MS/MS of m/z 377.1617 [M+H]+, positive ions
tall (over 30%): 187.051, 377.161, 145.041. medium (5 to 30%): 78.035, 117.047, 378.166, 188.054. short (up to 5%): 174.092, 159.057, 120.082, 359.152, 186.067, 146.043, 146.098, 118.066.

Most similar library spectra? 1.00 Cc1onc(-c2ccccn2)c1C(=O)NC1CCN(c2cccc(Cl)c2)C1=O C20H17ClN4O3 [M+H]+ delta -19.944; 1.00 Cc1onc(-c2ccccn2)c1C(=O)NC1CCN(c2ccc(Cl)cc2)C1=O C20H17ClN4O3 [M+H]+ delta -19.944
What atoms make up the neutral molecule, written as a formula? C21H20N4O3
Annotate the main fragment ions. 187.051 C10H7N2O2+; 174.092 C11H12NO+; 145.041 C8H5N2O+; 117.047 C7H5N2+; 78.035 C5H4N+
Translate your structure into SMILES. Cc1ccc(N2CCC(NC(=O)c3c(-c4ccccn4)noc3C)C2=O)cc1
Instrument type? Bruker timsTOF Pro 2
Energy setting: stepped 20/40/60 eV
CCS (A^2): 193.2
